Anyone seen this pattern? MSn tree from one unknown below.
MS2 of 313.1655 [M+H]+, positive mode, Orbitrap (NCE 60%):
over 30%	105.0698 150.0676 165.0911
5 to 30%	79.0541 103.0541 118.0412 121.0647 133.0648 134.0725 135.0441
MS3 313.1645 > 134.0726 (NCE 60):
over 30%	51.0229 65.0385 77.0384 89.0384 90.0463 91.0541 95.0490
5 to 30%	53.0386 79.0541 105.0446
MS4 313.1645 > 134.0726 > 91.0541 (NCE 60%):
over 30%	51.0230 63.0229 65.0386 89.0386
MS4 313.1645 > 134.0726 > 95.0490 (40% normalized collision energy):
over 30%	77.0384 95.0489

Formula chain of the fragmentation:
C17H21N4O2+ -(C8H11N4O)-> C9H10O+ -(C2H3O)-> C7H7+
C17H21N4O2+ -(C8H11N4O)-> C9H10O+ -(C3H3)-> C6H7O+
Molecular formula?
C17H20N4O2
Output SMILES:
COc1ccc(CCNc2nccn3nc(C)cc23)cc1OC
